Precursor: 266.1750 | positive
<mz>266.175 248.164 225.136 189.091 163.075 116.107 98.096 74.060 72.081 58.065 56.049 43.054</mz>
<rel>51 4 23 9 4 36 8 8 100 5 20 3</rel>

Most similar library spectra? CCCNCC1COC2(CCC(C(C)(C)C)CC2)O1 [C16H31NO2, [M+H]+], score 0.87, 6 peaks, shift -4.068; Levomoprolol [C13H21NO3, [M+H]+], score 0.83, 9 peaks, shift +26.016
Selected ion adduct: [M+H]+
Based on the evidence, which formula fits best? C15H23NO3
Determine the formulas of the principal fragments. 225.136 C12H19NO3+; 189.091 C12H13O2+; 116.107 C6H14NO+; 98.096 C6H12N+; 74.060 C3H8NO+; 72.081 C4H10N+; 58.065 C3H8N+; 56.049 C3H6N+
What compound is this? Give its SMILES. c1cccc(OCC=C)c1OCC(O)CNC(C)C
So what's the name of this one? oxprenolol
Which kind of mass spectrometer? Orbitrap ID-X, MSn scans merged into one pseudo-MS2
Collision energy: merged NCE 20/30/40/60
